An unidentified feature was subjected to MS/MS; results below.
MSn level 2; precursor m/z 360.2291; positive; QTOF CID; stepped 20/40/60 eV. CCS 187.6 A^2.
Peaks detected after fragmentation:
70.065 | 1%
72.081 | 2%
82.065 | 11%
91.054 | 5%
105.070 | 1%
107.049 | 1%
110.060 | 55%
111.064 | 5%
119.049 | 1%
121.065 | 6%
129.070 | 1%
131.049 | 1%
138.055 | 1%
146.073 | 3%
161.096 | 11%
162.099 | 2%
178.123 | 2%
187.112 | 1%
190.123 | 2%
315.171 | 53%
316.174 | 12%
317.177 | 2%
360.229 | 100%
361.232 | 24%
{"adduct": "[M+H]+", "formula": "C20H29N3O3", "smiles": "O=C(C1CC(=O)N(CCN(C)C)C1)N1CCCC1c1ccccc1OC", "name": "1-[2-(dimethylamino)ethyl]-4-[2-(2-methoxyphenyl)pyrrolidine-1-carbonyl]pyrrolidin-2-one"}
